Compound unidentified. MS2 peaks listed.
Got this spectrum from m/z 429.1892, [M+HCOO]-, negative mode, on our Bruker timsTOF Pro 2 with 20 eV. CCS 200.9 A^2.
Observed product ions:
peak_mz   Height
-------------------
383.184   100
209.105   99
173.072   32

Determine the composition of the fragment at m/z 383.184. C19H23N6O3-. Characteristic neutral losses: CH2O2 (formic acid from the adduct) to 383.184. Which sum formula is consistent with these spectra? C19H24N6O3. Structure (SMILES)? Cc1ccc(-c2nnc(C(C)Nc3cnn(CC(=O)NCCO)c3)o2)cc1C.
